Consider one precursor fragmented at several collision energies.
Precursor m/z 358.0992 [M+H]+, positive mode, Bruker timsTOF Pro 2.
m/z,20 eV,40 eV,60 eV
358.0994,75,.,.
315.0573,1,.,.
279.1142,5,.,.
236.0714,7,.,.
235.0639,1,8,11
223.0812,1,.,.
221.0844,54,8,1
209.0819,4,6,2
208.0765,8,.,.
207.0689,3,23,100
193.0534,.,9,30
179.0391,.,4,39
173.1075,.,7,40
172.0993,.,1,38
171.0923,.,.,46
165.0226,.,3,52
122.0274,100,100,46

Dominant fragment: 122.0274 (C3H8NO2S+) at low energy, 207.0689 (C11H12ClN2+) at high energy.
Formula:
C15H20ClN3O3S
Connectivity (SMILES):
CN(CC(=O)N1CCN(C2CC2)c2cc(Cl)ccc21)S(C)(=O)=O
